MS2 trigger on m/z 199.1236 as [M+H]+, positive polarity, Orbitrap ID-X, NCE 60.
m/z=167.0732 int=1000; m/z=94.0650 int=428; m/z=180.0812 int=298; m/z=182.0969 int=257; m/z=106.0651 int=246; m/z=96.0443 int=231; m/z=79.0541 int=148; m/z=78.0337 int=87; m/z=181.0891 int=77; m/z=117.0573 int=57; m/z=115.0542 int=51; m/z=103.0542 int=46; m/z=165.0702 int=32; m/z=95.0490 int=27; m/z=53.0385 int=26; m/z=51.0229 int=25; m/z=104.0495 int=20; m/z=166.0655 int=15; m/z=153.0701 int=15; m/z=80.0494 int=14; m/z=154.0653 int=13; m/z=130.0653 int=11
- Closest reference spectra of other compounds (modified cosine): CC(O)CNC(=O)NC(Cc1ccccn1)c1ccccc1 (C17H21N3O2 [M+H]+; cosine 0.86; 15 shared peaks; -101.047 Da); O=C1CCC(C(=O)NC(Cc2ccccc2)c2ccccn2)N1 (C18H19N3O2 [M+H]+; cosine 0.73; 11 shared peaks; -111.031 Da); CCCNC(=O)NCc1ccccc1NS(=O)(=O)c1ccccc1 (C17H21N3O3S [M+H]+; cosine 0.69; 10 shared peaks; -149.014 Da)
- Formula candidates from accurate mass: C10H15FN2O (-2.6 ppm), C13H14N2 (+3.2 ppm)
- Determine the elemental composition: C13H14N2
- Any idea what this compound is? Lanicemine
- Elucidated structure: NC(Cc1ccccn1)c1ccccc1
